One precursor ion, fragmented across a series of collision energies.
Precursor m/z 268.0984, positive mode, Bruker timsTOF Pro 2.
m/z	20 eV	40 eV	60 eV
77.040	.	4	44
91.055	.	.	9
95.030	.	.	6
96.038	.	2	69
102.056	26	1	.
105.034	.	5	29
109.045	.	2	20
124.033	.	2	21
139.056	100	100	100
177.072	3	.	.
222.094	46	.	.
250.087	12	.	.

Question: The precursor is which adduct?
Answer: [M+H]+
Question: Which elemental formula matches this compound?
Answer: C13H14FNO4
Question: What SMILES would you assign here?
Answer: COc1ccc(CC(=O)NC2(C(=O)O)CC2)cc1F
